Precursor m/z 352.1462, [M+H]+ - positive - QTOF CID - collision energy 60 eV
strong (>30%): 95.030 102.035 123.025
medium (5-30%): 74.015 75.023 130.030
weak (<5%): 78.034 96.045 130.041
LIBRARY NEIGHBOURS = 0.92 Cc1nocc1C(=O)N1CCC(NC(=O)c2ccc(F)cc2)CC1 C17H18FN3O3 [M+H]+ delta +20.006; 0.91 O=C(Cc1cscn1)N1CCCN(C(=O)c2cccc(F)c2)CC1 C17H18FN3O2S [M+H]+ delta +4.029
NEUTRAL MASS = 351.1383
CANDIDATE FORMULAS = C15H21F4N3S (-0.9 ppm), C20H18FN3O2 (+1.8 ppm), C17H22FN3O2S (-7.8 ppm), C11H25F3N3O2PS (+9.1 ppm), C13H25ClF3NO4 (-10.0 ppm); 69 CHNOPSFCl formulas within 10 ppm
FORMULA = C20H18FN3O2
FRAGMENTS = 123.025 C7H4FO+; 96.045 C5H6NO+; 95.030 C6H4F+; 75.023 C6H3+
SMILES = O=C(NC1CCN(C(=O)c2cccc(C#N)c2)CC1)c1ccc(F)cc1
